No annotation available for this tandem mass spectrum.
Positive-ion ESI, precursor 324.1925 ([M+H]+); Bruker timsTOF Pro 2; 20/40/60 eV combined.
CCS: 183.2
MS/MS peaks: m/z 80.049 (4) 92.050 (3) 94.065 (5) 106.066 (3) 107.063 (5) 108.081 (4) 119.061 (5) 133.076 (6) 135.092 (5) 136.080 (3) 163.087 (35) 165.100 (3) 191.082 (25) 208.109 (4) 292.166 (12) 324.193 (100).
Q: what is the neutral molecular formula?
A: C16H25N3O4
Q: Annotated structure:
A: COCCC(COC)NC(=O)c1cncc(N2CCOCC2)c1
